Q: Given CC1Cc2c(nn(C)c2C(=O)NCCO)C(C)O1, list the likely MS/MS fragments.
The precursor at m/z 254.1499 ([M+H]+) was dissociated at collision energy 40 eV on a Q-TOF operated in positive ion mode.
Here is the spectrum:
peaks <- data.frame(peak_mz = c(80.050, 93.045, 93.058, 94.066, 95.062, 105.045, 106.053, 120.056, 121.077, 123.092, 149.072),
  abundance = c(25, 9, 9, 34, 20, 14, 11, 4, 100, 33, 46),
  ion = c(NA, "C5H5N2+", "C6H7N+", NA, "C5H7N2+", "C6H5N2+", "C6H6N2+", "C6H6N3+", "C7H9N2+", "C7H11N2+", "C8H9N2O+"))
